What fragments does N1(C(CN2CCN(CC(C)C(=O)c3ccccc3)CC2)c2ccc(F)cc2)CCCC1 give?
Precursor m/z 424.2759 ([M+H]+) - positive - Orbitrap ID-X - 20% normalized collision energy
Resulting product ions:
strong (>30%): 219.1293 353.2024
medium (5-30%): 192.1184 221.1450 424.2761
weak (<5%): 346.1386
